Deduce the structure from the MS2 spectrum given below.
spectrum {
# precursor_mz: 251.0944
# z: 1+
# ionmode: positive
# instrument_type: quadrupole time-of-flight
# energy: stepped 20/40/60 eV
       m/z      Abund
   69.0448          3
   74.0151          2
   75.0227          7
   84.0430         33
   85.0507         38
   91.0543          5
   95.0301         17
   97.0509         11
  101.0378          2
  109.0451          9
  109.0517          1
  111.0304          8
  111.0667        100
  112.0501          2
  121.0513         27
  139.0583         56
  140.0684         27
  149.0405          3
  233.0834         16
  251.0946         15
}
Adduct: [M+H]+
Neutral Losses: H2O (water) to 233.0834
Formula: C11H11FN4O2
Smiles: CC(Oc1cccc(F)c1)C(=O)Nc1nnc[nH]1
